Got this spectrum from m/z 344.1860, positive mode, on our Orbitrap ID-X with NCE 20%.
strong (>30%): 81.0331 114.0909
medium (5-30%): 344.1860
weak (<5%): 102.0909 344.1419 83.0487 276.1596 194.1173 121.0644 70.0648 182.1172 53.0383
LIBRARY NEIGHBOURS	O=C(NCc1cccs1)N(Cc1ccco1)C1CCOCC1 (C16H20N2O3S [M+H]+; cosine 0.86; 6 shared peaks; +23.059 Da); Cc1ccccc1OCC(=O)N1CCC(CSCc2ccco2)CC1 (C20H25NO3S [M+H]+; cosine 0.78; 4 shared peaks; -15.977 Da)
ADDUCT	[M+H]+
FORMULA	C20H25NO4
FRAGMENTS	114.0909 C6H12NO+; 102.0909 C5H12NO+; 81.0331 C5H5O+
SMILES	COc1ccc(CCC(=O)N(Cc2ccco2)C2CCOCC2)cc1
